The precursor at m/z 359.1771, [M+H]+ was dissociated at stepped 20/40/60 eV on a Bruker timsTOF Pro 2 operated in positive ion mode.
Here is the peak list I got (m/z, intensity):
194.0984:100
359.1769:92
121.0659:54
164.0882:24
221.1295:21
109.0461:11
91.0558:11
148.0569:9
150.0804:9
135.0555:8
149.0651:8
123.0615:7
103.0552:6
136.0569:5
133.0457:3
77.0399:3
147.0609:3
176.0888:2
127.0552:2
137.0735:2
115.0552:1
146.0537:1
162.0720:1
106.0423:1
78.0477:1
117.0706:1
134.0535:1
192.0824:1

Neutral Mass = 358.1693
Formula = C20H23FN2O3
Fragments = 194.0984 C11H13FNO+, 164.0882 C10H11FN+, 148.0569 C9H7FN+, 135.0555 C7H7N2O+, 109.0461 C7H6F+
Smiles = COc1cccc(CNC(=O)CN2CCOC(c3cccc(F)c3)C2)c1
